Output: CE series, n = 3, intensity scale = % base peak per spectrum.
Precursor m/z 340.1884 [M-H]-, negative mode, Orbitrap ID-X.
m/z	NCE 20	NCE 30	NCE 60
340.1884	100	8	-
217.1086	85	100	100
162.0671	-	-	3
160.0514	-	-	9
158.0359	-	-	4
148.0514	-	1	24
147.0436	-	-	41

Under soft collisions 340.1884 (C17H22N7O-) leads; under hard collisions 217.1086 (C11H13N4O-) leads.
Fragments	217.1086 C11H13N4O-; 148.0514 C7H6N3O-; 147.0436 C7H5N3O-
Formula	C17H23N7O
Smiles	CC(C)c1n[nH]c(CN2CCN(c3cccc4[nH]c(=O)[nH]c34)CC2)n1
